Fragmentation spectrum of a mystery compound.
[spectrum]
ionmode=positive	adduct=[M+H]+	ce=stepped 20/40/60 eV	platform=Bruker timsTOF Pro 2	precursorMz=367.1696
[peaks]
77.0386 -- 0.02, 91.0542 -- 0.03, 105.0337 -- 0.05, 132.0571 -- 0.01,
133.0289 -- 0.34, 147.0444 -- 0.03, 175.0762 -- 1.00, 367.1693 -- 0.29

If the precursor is [M+H]+, then M = 367.1696 - 1.0073 = 366.1623 Da.
formula_candidates=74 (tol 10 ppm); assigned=C18H26N2O4S; error=+2.7 ppm; rdbe=7
Formulas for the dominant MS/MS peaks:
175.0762 C11H11O2+, loss of C7H16N2O2S
133.0289 C8H5O2+, loss of C10H22N2O2S
105.0337 C7H5O+, loss of C11H22N2O3S; benzoyl
Here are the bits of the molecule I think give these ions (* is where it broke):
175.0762 *C(=O)c1cccc2c1OCC2(C)C
So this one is N-{[1-(3,3-dimethyl-2,3-dihydro-1-benzofuran-7-carbonyl)piperidin-4-yl]methyl}methanesulfonamide, C18H26N2O4S, with SMILES CC1(C)COc2c(C(=O)N3CCC(CNS(C)(=O)=O)CC3)cccc21.
